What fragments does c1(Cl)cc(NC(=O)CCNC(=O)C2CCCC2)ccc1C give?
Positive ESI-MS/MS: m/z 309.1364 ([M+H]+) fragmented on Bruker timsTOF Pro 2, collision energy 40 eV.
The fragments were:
    69.0699 -> I=100 <C5H9+>
    97.0649 -> I=79 <C6H9O+>
    98.0965 -> I=33 <C6H12N+>
    142.0420 -> I=32 <C7H9ClN+>
    114.0919 -> I=13 <C6H12NO+>
    168.1029 -> I=11 <C9H14NO2+>
    126.0920 -> I=10 <C7H12NO+>
    140.0270 -> I=9 <C7H7ClN+>
    196.0527 -> I=8 <C10H11ClNO+>
    178.0423 -> I=7 <C10H9ClN+>
    168.0215 -> I=6 <C8H7ClNO+>
